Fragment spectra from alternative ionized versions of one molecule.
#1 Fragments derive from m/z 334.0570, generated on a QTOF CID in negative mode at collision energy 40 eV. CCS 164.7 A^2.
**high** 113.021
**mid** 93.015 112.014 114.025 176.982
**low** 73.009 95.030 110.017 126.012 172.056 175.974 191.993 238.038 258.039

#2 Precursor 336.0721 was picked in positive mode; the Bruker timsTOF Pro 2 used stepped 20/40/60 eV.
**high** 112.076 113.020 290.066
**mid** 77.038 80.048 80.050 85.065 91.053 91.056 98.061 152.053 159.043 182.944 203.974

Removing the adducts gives 335.0643 from 334.0570 as [M-H]-, 335.0648 from 336.0721 as [M+H]+.
Proposed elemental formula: C13H15F2NO5S. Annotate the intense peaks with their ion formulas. from the [M+H]+ precursor, 290.066 C12H14F2NO3S+, 113.020 C6H3F2+, 112.076 C6H10NO+, 98.061 C5H8NO+, 80.048 C5H6N+. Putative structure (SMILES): COCC1(C(=O)O)CCCN1S(=O)(=O)c1cccc(F)c1F. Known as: 1-(2,3-difluorobenzenesulfonyl)-2-(methoxymethyl)pyrrolidine-2-carboxylic acid.
